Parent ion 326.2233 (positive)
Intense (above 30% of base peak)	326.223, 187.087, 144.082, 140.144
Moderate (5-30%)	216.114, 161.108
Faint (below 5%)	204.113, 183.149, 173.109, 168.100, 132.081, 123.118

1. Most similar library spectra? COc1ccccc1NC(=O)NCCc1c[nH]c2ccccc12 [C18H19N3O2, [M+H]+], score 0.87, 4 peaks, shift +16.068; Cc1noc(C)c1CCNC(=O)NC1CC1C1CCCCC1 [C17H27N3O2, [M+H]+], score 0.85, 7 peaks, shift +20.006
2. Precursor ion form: [M+H-H2O]+
3. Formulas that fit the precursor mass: C20H29N3O2 (+1.8 ppm), C15H29F4N3O (+5.6 ppm), C18H28F3N3 (+8.9 ppm); 21 CHNOPSFCl formulas within 10 ppm
4. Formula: C20H29N3O2
5. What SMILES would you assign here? c12ccccc1c(CCNC(=O)NCC(C)(O)C1CCCCC1)c[nH]2
6. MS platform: Bruker timsTOF Pro 2
7. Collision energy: 20 eV
8. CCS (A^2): 176.1
